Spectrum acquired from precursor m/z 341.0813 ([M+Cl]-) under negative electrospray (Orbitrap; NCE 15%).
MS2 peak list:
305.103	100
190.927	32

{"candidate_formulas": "C17H14N4O2 (+0.7 ppm), C9H18N6O4S (+2.9 ppm), C14H15FN4O3 (-3.0 ppm), C13H23Cl2F3 (-3.2 ppm); 23 CHNOPSFCl formulas within 5 ppm", "formula": "C17H14N4O2", "precursor_ion": "C17H14ClN4O2-", "smiles": "c1ccccc1-c1noc(C)c1C(=O)NN=Cc1ccncc1", "name": "5-methyl-3-phenyl-N'-(4-pyridinylmethylene)-4-isoxazolecarbohydrazide"}
